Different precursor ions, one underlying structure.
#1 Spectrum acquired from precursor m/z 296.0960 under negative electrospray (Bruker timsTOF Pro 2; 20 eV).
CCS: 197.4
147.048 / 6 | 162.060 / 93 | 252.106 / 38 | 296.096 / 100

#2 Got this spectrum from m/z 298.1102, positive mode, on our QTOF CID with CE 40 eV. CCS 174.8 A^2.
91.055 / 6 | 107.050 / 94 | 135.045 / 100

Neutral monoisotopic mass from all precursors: 297.1033 from 296.0960 as [M-H]-; 297.1029 from 298.1102 as [M+H]+.
{"formula": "C14H19NO4S", "fragments": "from the [M-H]- precursor, 252.106 C13H18NO2S-; 162.060 C6H12NO2S-; 147.048 C6H11O2S-", "smiles": "CC(C)C1(S(=O)(=O)NCc2ccc(C(=O)O)cc2)CC1", "name": "4-{[1-(propan-2-yl)cyclopropanesulfonamido]methyl}benzoic acid"}
